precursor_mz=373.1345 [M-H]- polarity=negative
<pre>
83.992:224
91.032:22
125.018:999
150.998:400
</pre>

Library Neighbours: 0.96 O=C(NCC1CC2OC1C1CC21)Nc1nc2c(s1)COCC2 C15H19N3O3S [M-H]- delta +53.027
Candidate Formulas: C18H22N4O3S (+1.4 ppm), C14H27FO8S (+1.9 ppm), C10H18F4N8O3 (-5.4 ppm), C15H23F5N2OS (-9.0 ppm); 102 CHNOPSFCl formulas within 10 ppm
Formula: C18H22N4O3S
Fragments: 150.998 C6H3N2OS-, 125.018 C5H5N2S-, 83.992 C3H2NS-
Name: N,N-dimethyl-3-{2-[({4H,6H,7H-pyrano[4,3-d][1,3]thiazol-2-yl}carbamoyl)amino]ethyl}benzamide
Smiles: O=C(c1cccc(CCNC(=O)Nc2nc3c(s2)COCC3)c1)N(C)C
Instrument: Bruker timsTOF Pro 2
Collision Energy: 60 eV
Ccs: 189.7
